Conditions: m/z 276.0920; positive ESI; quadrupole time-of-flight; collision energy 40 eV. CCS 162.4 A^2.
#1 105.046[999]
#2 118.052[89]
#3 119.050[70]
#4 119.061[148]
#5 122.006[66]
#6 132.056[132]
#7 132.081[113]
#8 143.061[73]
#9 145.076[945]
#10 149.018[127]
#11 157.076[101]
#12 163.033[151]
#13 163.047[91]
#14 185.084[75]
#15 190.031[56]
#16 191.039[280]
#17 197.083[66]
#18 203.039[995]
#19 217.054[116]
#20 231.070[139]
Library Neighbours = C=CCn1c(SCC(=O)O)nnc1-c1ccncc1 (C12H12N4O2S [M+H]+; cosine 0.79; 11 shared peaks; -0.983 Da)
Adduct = [M+H]+
Neutral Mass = 275.0841
Candidate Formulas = C12H13N5OS (+2.3 ppm), C7H13F4N5S (+7.1 ppm), C14H11F2N3O (-8.3 ppm); 31 CHNOPSFCl formulas within 10 ppm
Formula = C12H13N5OS
Fragments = 231.070 C11H11N4S+, 217.054 C10H9N4S+, 203.039 C9H7N4S+, 191.039 C8H7N4S+
Name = 2-{[4-(prop-2-en-1-yl)-5-(pyridin-4-yl)-4H-1,2,4-triazol-3-yl]sulfanyl}acetamide
Smiles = C=CCn1c(SCC(N)=O)nnc1-c1ccncc1
